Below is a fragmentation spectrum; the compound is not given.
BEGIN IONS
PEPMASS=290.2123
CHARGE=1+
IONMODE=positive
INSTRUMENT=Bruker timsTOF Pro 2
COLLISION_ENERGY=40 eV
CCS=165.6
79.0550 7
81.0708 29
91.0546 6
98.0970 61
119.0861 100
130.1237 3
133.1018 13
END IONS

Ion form [M+H]+; neutral M computed as 290.2123 - 1.0073 = 289.2050.
10 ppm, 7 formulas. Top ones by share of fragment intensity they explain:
C11H27N7S +0.5 ppm, 46%
C18H27NO2 +2.9 ppm, 100%
C13H25F2N5 -9.6 ppm, 46%
C18H27NO2 accounts for the largest share of fragment intensity and is selected (+2.9 ppm, RDBE 6).
Diagnostic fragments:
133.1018 C10H13+, loss of C8H15NO2
130.1237 C7H16NO+, loss of C11H12O
119.0861 C9H11+, loss of C9H17NO2
98.0970 C6H12N+, loss of C12H16O2
91.0546 C7H7+, loss of C11H21NO2; benzyl/tropylium
81.0708 C6H9+, loss of C12H19NO2
79.0550 C6H7+, loss of C12H21NO2
Portions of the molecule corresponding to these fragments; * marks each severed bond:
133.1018 *CCc1ccc(C)cc1C
130.1237 *NC1CCCCC1OC
119.0861 *Cc1ccc(C)cc1C
98.0970 *NC1CCCCC1*
Final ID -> COC1CCCCC1NC(=O)CCc1ccc(C)cc1C | C18H27NO2
